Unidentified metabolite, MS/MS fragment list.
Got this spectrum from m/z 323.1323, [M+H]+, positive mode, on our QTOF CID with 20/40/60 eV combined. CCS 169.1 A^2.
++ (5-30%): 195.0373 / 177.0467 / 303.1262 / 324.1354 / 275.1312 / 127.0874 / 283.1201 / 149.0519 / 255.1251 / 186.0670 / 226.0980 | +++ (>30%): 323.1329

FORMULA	C15H16F2N4O2
SMILES	CC1CN(C)C(=O)CN1C(=O)c1c(C(F)F)nc2ccccn12
NAME	4-[2-(difluoromethyl)imidazo[1,2-a]pyridine-3-carbonyl]-1,5-dimethylpiperazin-2-one
